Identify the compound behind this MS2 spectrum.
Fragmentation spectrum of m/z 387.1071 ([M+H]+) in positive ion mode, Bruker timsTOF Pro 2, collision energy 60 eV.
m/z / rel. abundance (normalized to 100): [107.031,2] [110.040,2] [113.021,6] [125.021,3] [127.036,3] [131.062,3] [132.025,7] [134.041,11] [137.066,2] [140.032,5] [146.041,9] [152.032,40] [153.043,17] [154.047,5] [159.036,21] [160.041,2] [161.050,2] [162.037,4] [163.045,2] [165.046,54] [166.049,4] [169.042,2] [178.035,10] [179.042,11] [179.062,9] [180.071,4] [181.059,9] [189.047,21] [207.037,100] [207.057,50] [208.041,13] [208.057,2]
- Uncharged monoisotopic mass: 386.0991
- Any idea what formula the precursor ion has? C19H14F3N4O2+
- Fragment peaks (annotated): 207.057 C10H8FN2O2+, 179.042 C9H5F2N2+, 165.046 C8H6FN2O+, 153.043 C10H5N2+, 134.041 C8H5FN+, 132.025 C8H3FN+
- What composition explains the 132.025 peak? C8H3FN+
- Which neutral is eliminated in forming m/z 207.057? C9H6F2N2
- Candidate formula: C19H13F3N4O2
- how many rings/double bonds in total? 14
- Which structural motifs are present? amide, lactam, benzene ring, pyrazole, aryl fluoride
- Give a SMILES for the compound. O=C1CCc2cc(NC(=O)c3ccn(-c4ccc(F)cc4F)n3)c(F)cc2N1
- Substance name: 1-(2,4-difluorophenyl)-N-(7-fluoro-2-oxo-1,2,3,4-tetrahydroquinolin-6-yl)-1H-pyrazole-3-carboxamide
